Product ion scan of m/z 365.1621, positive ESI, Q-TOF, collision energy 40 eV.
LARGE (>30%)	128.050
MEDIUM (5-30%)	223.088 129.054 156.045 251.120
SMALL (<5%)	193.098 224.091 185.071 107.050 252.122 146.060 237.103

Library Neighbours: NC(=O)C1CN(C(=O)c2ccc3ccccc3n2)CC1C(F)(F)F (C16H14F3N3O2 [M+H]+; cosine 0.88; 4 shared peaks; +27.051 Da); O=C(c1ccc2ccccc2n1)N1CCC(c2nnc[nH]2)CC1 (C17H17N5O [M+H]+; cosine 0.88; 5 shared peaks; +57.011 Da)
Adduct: [M+H]+
Candidate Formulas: C20H20N4O3 (+3.5 ppm), C14H27F3O5S (+4.7 ppm), C19H25ClF4 (-9.0 ppm); 76 CHNOPSFCl formulas within 10 ppm
Formula: C20H20N4O3
Precursor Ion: C20H21N4O3+
Rdbe: 13
Groups: amide, methoxy, benzene ring, pyridine, pyrrolidine
Smiles: COCc1nnc(C23CCC2CCN3C(=O)c2ccc3ccccc3n2)o1
